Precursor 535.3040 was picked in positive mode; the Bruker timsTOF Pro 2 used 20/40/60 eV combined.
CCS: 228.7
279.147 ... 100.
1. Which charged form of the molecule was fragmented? [2M+Na]+
2. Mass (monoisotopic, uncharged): 256.1576
3. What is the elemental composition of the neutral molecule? C16H20N2O
